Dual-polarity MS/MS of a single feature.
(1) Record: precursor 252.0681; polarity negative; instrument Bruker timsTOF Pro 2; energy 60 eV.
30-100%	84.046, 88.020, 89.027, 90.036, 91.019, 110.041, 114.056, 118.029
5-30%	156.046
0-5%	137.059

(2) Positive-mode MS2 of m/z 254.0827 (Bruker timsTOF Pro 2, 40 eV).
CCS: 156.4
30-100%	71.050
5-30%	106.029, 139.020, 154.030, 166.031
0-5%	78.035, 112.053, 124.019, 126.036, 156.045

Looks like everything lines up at 253.0754 from 252.0681 as [M-H]-, 253.0754 from 254.0827 as [M+H]+ neutral.
1. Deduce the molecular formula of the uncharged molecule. C12H12FNO4
2. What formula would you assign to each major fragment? from the [M-H]- precursor, 118.029 C7H4NO-, 114.056 C5H8NO2-, 89.027 C6H3N-, 88.020 C6H2N-, 84.046 C4H6NO-
3. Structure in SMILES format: O=C(O)c1ccc(F)c(NC(=O)C2CCCO2)c1
4. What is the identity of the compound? 4-fluoro-3-[(2S)-oxolane-2-amido]benzoic acid
